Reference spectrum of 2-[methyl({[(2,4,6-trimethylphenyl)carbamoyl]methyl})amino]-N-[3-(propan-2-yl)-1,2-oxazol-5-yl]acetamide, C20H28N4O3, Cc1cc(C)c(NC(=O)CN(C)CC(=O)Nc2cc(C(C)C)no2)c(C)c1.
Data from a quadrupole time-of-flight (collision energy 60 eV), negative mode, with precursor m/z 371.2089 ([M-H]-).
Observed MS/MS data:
+++ [over 30%]: [125.0716 [C6H9N2O-]; 134.0979 [C9H12N-]; 144.0821 [C10H10N-]; 160.0768 [C10H10NO-]; 172.0763 [C11H10NO-]]
++ [5 to 30%]: [65.9981 [C3NO-]; 80.0500 [C5H6N-]; 109.0414 [C5H5N2O-]; 123.0193 [C5H3N2O2-]; 124.0640 [C6H8N2O-]; 127.0508 [C5H7N2O2-]; 174.0931 [C11H12NO-]]
Collision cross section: 198.2
